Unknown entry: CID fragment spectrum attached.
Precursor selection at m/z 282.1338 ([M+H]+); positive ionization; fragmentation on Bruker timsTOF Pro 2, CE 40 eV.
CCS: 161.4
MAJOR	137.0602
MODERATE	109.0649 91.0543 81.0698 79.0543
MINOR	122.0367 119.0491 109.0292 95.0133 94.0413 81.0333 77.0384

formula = C14H19NO5
smiles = CC(C)c1occc1C(=O)N1CCOC(CC(=O)O)C1
name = 2-{4-[2-(propan-2-yl)furan-3-carbonyl]morpholin-2-yl}acetic acid
